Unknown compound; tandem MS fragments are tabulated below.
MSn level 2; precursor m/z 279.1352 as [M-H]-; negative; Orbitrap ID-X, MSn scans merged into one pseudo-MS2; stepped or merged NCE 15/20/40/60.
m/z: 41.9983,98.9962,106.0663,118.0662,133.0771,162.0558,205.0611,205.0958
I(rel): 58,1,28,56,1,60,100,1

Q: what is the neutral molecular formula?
C14H20N2O4
Elucidated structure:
CC(C)(C)OC(=O)NC(Cc1cccc(N)c1)C(=O)O
